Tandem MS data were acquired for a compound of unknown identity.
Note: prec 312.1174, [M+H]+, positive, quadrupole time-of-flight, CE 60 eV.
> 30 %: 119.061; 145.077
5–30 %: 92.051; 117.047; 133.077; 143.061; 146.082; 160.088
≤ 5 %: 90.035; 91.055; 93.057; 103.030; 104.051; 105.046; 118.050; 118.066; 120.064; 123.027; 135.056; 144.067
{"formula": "C17H17N3OS", "smiles": "c1(CNC(=O)CSc2ccccc2)cn2c(C)cccc2n1"}
